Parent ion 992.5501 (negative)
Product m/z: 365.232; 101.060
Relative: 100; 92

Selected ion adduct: [M+Cl]-
Uncharged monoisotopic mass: 957.5814
Give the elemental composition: C53H83NO14
Annotate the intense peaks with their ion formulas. 101.060 C5H9O2-
To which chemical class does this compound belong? Macrolide lactams
Any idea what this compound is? 001, RAD
Structure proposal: COC1CC2CCC(C)C(O)(O2)C(=O)C(=O)N2CCCCC2C(=O)OC(C(C)CC2CCC(OCCO)C(OC)C2)CC(=O)C(C)C=C(C)C(O)C(OC)C(=O)C(C)CC(C)C=CC=CC=C1C
Instrument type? Orbitrap ID-X
Which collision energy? NCE 30
